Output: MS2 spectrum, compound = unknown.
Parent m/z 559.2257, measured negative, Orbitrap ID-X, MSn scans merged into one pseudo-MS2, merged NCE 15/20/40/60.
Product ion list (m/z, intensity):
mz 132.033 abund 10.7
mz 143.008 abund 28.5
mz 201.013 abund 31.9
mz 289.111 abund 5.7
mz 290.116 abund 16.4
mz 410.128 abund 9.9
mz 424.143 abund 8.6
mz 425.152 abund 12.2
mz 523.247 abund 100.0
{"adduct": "[M+Cl]-", "neutral_mass": "524.2570", "formula": "C27H36N6O3S", "name": "Fedratinib", "smiles": "Cc1cnc(Nc2ccc(OCCN3CCCC3)cc2)nc1Nc1cccc(S(=O)(=O)NC(C)(C)C)c1"}
